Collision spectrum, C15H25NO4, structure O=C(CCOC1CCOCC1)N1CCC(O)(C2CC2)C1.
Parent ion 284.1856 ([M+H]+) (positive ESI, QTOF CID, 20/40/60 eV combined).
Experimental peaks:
110.097 999
182.118 915
266.175 584
212.129 525
194.118 302
284.186 249
200.129 98
164.108 82
81.071 70
93.070 58
140.108 47
122.097 32
